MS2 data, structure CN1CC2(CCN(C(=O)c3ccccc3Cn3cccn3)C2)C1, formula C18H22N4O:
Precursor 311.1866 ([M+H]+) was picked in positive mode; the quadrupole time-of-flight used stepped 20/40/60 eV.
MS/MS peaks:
91.055|11,103.055|3,110.097|3,117.058|3,119.050|14,128.059|3,130.065|10,140.050|3,146.060|6,157.076|7,158.062|7,185.072|100,200.107|21,243.150|22,311.187|17
CCS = 175.8
